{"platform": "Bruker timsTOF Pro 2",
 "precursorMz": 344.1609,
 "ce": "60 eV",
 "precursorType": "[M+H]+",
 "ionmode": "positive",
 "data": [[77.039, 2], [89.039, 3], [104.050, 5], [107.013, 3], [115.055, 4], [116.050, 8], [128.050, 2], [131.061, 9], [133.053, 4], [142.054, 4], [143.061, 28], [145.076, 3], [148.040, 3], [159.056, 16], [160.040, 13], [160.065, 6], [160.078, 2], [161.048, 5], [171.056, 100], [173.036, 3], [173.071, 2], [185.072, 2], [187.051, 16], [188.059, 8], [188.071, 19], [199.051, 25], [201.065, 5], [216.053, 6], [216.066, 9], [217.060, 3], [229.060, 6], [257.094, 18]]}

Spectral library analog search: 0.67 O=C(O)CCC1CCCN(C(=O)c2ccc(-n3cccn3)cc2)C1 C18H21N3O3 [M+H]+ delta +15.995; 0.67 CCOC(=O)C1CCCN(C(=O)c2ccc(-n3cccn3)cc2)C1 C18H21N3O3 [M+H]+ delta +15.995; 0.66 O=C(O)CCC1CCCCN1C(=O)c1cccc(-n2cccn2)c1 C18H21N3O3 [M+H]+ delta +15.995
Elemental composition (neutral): C18H21N3O4
Major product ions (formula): 257.094 C14H13N2O3+, 229.060 C12H9N2O3+, 199.051 C11H7N2O2+, 188.059 C10H8N2O2+, 187.051 C10H7N2O2+, 171.056 C10H7N2O+, 159.056 C9H7N2O+, 143.061 C9H7N2+
Key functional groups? amide, benzene ring, morpholine, pyrazole
Identify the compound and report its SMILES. Cn1cc(C(=O)N2CCOCC2)c(-c2ccc3c(c2)OCCCO3)n1
